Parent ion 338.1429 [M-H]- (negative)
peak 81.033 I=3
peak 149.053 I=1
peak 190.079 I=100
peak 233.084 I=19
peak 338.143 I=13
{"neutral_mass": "339.1495", "candidate_formulas": "C15H19F2N5O2 (-1.5 ppm), C12H26ClN5O2S (+1.8 ppm), C18H18FN5O (+1.9 ppm), C11H26N5O3PS (+2.3 ppm), C19H27Cl2N (-5.5 ppm); 42 CHNOPSFCl formulas within 10 ppm", "formula": "C18H18FN5O", "fragments": "233.084 C11H10FN4O-; 190.079 C10H9FN3-", "smiles": "O=C(NCCc1ccccn1)Nc1ccnn1Cc1ccc(F)cc1", "instrument": "Bruker timsTOF Pro 2", "collision_energy": "20 eV", "ccs": "188.4"}
